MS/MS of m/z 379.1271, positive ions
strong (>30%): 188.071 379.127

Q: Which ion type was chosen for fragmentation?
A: [M+H]+
Q: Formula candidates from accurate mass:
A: C11H19ClF4N6O2 (+1.1 ppm), C19H17F3N2O3 (+1.8 ppm), C12H14F4N8O2 (+5.9 ppm); 139 CHNOPSFCl formulas within 10 ppm
Q: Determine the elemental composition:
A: C19H17F3N2O3
Q: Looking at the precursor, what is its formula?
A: C19H18F3N2O3+
Q: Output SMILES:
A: O=C(Nc1ccc(OCC(F)(F)F)cc1)c1cccc(N2CCCC2=O)c1
Q: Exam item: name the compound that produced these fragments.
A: 3-(2-oxopyrrolidin-1-yl)-N-[4-(2,2,2-trifluoroethoxy)phenyl]benzamide
Q: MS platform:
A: Bruker timsTOF Pro 2
Q: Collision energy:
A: 20 eV
Q: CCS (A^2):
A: 193.8
